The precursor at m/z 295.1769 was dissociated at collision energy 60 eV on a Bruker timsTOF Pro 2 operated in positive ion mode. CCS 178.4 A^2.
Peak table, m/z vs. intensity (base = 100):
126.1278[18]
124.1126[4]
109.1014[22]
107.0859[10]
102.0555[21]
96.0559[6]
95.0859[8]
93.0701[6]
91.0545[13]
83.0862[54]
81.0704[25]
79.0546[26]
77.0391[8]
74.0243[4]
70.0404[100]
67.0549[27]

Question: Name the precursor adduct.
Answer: [M+H]+
Question: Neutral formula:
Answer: C14H22N4O3
Question: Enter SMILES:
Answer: C(=O)(NC(CC1CCCCC1)C(=O)O)C(C)n1cncn1
